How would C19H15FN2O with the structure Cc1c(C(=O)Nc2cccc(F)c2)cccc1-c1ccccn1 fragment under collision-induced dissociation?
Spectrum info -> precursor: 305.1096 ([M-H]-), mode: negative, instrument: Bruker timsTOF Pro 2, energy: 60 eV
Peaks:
88.020:2.1 <C6H2N->
90.035:19.8 <C6H4N->
110.041:50.8 <C6H5FN->
116.015:28.5 <C7H2NO->
116.050:2.7 <C8H6N->
166.067:100.0
Collision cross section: 177.8
